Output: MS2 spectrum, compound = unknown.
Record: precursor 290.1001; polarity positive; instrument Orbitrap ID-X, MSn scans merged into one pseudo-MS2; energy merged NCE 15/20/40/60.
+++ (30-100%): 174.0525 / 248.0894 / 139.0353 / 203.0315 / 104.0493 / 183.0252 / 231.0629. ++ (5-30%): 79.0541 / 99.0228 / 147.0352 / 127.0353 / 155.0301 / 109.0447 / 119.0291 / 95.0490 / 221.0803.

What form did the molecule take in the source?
[M+H]+
How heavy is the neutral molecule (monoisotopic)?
289.0926
Which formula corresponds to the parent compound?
C13H14F3NO3
RDBE:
6
Functional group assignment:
ester, amide, benzene ring, trifluoromethyl
Assigned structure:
FC(F)(F)C(NC(C)=O)(C(=O)OCC)c1ccccc1
